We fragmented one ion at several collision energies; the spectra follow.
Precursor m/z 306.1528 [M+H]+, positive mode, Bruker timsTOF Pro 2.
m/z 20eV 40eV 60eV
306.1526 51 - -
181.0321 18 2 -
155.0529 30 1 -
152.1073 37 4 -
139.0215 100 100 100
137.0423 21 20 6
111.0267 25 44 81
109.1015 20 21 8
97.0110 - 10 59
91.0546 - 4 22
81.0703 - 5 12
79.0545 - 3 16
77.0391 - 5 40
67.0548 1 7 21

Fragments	181.0321 C9H9O2S+; 155.0529 C8H11OS+; 152.1073 C9H14NO+; 139.0215 C7H7OS+; 137.0423 C8H9S+; 111.0267 C6H7S+; 109.1015 C8H13+; 97.0110 C5H5S+
Formula	C17H23NO2S
Smiles	O=C(CC1OCCc2ccsc21)NCC1CCCC2CC12
